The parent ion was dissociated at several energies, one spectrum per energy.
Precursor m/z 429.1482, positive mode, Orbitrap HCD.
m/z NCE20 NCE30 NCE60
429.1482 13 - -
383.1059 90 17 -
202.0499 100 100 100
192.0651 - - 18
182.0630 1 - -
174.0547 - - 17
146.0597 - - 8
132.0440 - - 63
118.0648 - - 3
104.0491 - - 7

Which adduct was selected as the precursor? [M+H]+
What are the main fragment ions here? 383.1059 C20H19N2O4S+; 202.0499 C11H8NO3+; 174.0547 C10H8NO2+; 132.0440 C8H6NO+
From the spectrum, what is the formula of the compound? C22H24N2O5S
Top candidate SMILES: CCOC(=O)c1c(CC(C)C)csc1NC(=O)c1cccc(N2C(=O)CCC2=O)c1
